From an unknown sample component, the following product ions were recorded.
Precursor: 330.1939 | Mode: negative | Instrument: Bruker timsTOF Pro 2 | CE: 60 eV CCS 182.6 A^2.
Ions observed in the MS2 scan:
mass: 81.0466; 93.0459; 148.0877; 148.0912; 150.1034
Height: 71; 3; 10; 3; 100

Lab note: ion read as [M-H]-, so M = 330.1939 + 1.0073 = 331.2012 Da.
Considering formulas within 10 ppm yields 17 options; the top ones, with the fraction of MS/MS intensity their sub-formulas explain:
C17H25N5O2 +1.1 ppm, 100%
C14H26FN5O3 -2.4 ppm, 100%
C12H26ClN9 +3.6 ppm, 100%
C15H30N3O3P -3.9 ppm, 100%
C14H29N5O2S -9.1 ppm, 100%
Fragment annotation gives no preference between C17H25N5O2 and C12H26ClN9; C17H25N5O2 is the formula (+1.1 ppm, RDBE 8).
The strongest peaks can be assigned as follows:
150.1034 C8H12N3-, loss of C9H12N2O2
148.0877 C8H10N3-, loss of C9H14N2O2
93.0459 C5H5N2-, loss of C12H19N3O2
81.0466 C4H5N2-, loss of C13H19N3O2
Here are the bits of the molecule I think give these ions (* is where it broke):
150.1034 *N1CCCC(c2ccn[nH]2)C1
148.0877 *N1CCCC(c2ccn[nH]2)C1
81.0466 *C(*)c1ccn[nH]1
The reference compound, CCCc1noc(CCCC(=O)N2CCCC(c3ccn[nH]3)C2)n1, has the formula C17H25N5O2.
